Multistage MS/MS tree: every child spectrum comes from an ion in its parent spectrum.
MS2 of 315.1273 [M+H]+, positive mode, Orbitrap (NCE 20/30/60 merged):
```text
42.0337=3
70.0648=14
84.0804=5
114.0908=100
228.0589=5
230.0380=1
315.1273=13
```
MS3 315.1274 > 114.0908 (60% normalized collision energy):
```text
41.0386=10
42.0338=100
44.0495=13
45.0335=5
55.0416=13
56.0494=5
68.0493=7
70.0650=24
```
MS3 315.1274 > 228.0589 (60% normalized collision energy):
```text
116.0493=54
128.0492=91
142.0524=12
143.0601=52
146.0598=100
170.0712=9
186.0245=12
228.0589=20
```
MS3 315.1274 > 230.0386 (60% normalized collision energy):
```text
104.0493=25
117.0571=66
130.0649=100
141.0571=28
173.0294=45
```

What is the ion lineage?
C16H19N4OS+ -(C10H7N3S)-> C6H12NO+
C16H19N4OS+ -(C4H9NO)-> C12H10N3S+
Formula: C16H18N4OS
Name: 2-(4-morpholinyl)ethyl [1,2,4]triazolo[4,3-a]quinolin-1-yl sulfide
Smiles: c1ccc2c(c1)ccc1nnc(SCCN3CCOCC3)n12
